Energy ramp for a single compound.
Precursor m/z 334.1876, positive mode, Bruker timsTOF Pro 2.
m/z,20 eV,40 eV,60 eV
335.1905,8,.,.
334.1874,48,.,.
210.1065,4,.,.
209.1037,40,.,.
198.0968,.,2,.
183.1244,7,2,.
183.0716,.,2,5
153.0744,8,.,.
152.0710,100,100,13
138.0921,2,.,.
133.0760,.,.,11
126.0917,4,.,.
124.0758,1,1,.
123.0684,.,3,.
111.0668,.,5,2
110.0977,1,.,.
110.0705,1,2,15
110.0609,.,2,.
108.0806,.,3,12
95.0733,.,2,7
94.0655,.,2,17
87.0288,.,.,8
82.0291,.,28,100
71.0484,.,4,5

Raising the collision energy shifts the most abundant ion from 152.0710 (C8H10NO2+) to 82.0291 (C4H4NO+).
ADDUCT	[M+H]+
FRAGMENTS	209.1037 C9H13N4O2+, 152.0710 C8H10NO2+, 133.0760 C8H9N2+, 110.0705 C5H8N3+, 108.0806 C7H10N+, 94.0655 C6H8N+, 82.0291 C4H4NO+
FORMULA	C16H23N5O3
SMILES	COC1CN(C(=O)c2c(C)noc2C(C)C)CC1c1cn(C)nn1
